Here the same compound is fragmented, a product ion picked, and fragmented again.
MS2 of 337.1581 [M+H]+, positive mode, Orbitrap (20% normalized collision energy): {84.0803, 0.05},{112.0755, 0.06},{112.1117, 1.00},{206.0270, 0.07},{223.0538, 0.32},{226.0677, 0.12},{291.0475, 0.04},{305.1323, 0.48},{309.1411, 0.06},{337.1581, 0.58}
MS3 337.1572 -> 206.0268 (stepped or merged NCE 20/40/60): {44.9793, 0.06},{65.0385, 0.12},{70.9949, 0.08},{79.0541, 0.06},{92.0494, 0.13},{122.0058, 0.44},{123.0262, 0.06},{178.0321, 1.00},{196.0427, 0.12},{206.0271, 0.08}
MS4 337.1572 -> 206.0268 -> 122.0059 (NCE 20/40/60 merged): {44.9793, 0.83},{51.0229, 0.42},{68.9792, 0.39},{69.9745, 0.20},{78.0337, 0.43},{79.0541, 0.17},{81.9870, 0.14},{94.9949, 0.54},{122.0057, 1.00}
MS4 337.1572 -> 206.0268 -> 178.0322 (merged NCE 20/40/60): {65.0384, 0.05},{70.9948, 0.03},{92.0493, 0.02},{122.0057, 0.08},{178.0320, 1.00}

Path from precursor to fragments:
C17H25N2O3S+ -(C7H17NO)-> C10H8NO2S+ -(C4H4O2)-> C6H4NS+
C17H25N2O3S+ -(C7H17NO)-> C10H8NO2S+ -(CO)-> C9H8NOS+
{"formula": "C17H24N2O3S", "smiles": "COC(=O)c1c(NC(=O)CNC2CCCCC2)sc2c1CCC2", "name": "methyl 2-{[(cyclohexylamino)acetyl]amino}-5,6-dihydro-4H-cyclopenta[b]thiophene-3-carboxylate"}
